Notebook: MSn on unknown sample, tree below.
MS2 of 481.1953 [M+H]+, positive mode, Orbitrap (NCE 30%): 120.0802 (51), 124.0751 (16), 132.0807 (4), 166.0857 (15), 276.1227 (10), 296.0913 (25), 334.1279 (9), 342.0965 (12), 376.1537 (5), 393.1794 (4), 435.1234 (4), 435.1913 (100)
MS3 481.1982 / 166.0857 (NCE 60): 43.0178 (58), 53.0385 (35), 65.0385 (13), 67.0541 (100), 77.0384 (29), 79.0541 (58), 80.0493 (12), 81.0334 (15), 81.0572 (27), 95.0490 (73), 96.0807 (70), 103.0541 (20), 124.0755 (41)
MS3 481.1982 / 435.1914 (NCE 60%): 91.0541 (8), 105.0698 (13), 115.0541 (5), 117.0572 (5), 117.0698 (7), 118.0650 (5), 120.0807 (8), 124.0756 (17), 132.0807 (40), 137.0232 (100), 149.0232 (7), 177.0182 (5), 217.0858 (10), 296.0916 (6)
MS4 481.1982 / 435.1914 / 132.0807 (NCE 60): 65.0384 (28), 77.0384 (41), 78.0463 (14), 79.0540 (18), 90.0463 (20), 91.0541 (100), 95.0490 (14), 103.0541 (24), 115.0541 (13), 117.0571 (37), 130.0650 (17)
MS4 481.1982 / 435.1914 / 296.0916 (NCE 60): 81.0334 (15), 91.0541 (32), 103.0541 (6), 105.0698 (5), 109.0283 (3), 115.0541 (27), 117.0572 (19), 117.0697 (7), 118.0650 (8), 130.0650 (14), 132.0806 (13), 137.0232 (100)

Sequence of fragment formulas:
C26H29N2O7+, minus C17H17NO5 gives C9H12NO2+
C26H29N2O7+, minus CH2O2 gives C25H27N2O5+, minus C16H17NO5 gives C9H10N+
C26H29N2O7+, minus CH2O2 gives C25H27N2O5+, minus C8H13NO gives C17H14NO4+
1. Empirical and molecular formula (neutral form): C26H28N2O7
2. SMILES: CC(=O)N1CCC2(CC1)CC(=O)c1ccc(OCC(=O)NC(Cc3ccccc3)C(=O)O)cc1O2
